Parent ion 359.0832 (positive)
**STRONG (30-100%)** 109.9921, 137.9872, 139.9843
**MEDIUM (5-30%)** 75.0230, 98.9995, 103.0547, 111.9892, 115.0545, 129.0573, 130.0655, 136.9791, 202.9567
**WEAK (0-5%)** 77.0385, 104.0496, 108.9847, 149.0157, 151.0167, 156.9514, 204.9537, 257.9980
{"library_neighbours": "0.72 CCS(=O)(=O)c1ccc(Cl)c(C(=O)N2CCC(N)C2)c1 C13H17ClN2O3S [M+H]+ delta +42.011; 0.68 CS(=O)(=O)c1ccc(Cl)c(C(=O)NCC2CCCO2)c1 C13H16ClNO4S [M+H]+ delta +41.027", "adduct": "[M+H]+", "candidate_formulas": "C15H19ClN2O4S (+1.4 ppm), C11H9F3N8O3 (+2.7 ppm), C14H14N8S2 (-6.6 ppm); 137 CHNOPSFCl formulas within 10 ppm", "formula": "C15H19ClN2O4S", "groups": "amide, sulfonamide, benzene ring, aryl chloride", "smiles": "O=C(NCC1CCCO1)c1ccc(Cl)c(S(=O)(=O)NC2CC2)c1", "instrument": "Bruker timsTOF Pro 2", "collision_energy": "60 eV", "ccs": "186.1"}
